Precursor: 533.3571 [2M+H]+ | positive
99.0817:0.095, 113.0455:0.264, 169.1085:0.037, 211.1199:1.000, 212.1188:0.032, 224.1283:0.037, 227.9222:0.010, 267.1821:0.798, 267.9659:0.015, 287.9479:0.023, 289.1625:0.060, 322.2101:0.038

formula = C13H22N4O2
fragments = 267.1821 C13H23N4O2+, 211.1199 C9H15N4O2+, 169.1085 C7H13N4O+, 113.0455 C3H5N4O+, 99.0817 C6H11O+
smiles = CC(C)(C)n1cnc(C(=O)NC2(C)CCCOC2)n1
instrument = Bruker timsTOF Pro 2
collision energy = 40 eV
ccs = 236.4
